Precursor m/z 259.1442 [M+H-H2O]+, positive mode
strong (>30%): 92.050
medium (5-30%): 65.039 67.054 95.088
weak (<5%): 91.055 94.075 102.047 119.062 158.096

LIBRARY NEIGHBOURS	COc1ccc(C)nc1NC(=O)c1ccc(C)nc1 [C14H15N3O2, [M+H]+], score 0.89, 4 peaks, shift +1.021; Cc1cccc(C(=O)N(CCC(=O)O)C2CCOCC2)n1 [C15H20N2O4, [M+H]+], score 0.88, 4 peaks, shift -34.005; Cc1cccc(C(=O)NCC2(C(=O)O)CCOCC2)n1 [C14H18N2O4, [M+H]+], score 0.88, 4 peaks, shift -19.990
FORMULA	C15H20N2O3
PRECURSOR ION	C15H19N2O2+
FRAGMENTS	92.050 C6H6N+, 67.054 C5H7+, 65.039 C5H5+
GROUPS	carboxylic acid, amide, pyridine
SMILES	c1cc(C)nc(C(=O)NC2(C)CCCCC2C(=O)O)c1
INSTRUMENT	Bruker timsTOF Pro 2
COLLISION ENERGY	60 eV
CCS	158.1
